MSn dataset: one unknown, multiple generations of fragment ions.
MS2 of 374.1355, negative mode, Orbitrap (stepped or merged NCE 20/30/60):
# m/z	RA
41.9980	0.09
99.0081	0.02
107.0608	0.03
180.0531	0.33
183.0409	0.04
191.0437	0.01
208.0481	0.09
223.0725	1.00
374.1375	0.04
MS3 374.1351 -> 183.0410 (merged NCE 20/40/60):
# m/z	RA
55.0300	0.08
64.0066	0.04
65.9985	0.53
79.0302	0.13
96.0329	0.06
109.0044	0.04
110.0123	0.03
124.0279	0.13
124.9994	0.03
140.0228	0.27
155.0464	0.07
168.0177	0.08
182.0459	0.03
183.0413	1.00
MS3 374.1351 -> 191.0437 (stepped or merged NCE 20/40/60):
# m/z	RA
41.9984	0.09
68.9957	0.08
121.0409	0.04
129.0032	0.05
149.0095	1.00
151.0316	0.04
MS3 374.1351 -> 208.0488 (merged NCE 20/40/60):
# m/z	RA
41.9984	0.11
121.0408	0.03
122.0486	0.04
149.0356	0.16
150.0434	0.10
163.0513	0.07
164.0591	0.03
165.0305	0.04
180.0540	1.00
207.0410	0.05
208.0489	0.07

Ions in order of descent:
C18H20N3O6- -(C11H13NO2)-> C7H7N2O4-
C18H20N3O6- -(C9H12NO2)-> C9H8N2O4-
What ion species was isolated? [M-H]-. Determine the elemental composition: C18H21N3O6. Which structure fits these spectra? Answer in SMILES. COC(=O)c1nc(C(C)(C)NC(=O)OCc2ccccc2)n(C)c(=O)c1O.
